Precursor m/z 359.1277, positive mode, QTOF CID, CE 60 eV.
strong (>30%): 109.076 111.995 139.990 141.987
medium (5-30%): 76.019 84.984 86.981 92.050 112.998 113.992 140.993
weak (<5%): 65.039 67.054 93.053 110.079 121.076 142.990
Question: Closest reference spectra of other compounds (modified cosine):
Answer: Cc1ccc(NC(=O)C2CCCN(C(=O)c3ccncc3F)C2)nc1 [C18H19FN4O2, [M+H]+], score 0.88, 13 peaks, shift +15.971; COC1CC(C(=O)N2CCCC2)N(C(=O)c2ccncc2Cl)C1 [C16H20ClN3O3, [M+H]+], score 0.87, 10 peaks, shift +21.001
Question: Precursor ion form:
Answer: [M+H]+
Question: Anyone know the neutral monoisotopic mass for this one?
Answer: 358.1197
Question: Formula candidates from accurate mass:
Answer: C18H19ClN4O2 (+2.2 ppm), C18H27ClOS2 (+3.5 ppm), C13H19FN6O3S (-5.3 ppm), C16H18ClF3N4 (+9.0 ppm); 97 CHNOPSFCl formulas within 10 ppm
Question: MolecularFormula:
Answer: C18H19ClN4O2
Question: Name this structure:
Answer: 1-(3-chloropyridine-4-carbonyl)-N-(5-methylpyridin-2-yl)piperidine-3-carboxamide
Question: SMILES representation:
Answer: Cc1ccc(NC(=O)C2CCCN(C(=O)c3ccncc3Cl)C2)nc1
